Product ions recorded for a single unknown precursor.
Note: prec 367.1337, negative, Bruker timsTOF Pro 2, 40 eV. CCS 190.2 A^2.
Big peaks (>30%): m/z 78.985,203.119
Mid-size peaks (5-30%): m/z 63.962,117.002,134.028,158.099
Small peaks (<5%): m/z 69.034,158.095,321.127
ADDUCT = [M+HCOO]-
FORMULA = C16H22N2O3S
GROUPS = urea, benzene ring
SMILES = O=C(NC1CCS(=O)(=O)C1)NC1CCCCc2ccccc21
